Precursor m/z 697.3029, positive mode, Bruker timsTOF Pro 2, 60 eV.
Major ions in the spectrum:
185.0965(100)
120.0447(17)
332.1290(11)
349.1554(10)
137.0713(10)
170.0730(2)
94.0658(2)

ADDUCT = [2M+H]+
NEUTRAL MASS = 348.1474
FORMULA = C21H20N2O3
PRECURSOR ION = C42H41N4O6+
RDBE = 13
GROUPS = amide; methoxy; benzene ring
SMILES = COc1ccc2cc(C(C)C(=O)Nc3ccc(C(N)=O)cc3)ccc2c1
